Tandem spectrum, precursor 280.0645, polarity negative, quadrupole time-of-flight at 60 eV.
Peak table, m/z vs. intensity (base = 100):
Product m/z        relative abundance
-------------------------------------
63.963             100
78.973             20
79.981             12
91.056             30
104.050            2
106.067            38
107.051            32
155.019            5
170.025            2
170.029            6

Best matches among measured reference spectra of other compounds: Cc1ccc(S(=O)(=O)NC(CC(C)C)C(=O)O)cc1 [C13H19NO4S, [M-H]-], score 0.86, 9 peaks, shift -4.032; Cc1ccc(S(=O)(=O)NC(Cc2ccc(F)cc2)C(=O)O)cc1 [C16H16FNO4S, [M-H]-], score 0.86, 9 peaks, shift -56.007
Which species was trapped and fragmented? [M-H]-
State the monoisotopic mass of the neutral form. 281.0722
Provide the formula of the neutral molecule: C13H15NO4S
Deduce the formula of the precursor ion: C13H14NO4S-
Note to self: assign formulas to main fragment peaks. 170.029 C7H8NO2S-, 155.019 C7H7O2S-, 91.056 C7H7-, 79.981 H2NO2S-, 78.973 HNO2S-, 63.963 O2S-
Seeing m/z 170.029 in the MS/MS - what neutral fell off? C6H6O2
Substructure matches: carboxylic acid, sulfonamide, benzene ring, alkyne
What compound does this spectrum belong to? (2S)-2-(4-methylbenzenesulfonamido)hex-5-ynoic acid
Which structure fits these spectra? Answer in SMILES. C#CCCC(NS(=O)(=O)c1ccc(C)cc1)C(=O)O
